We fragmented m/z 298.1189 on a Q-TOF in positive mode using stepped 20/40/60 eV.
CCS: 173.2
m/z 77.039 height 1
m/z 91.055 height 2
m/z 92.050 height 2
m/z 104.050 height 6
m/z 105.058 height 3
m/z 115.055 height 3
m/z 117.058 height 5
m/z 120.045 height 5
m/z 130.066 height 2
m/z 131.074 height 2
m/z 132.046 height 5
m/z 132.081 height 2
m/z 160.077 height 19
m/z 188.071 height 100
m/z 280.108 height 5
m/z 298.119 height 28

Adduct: [M+H]+
Candidate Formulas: C16H15N3O3 (+0.9 ppm), C10H16N7O2P (+4.4 ppm), C11H24ClN3S2 (+5.4 ppm), C14H12FN7 (-7.4 ppm), C10H20ClN3O5 (+8.3 ppm); 33 CHNOPSFCl formulas within 10 ppm
Formula: C16H15N3O3
Smiles: O=C(Nc1ncccc1O)c1ccc(N2CCCC2=O)cc1
Name: N-(3-hydroxypyridin-2-yl)-4-(2-oxopyrrolidin-1-yl)benzamide
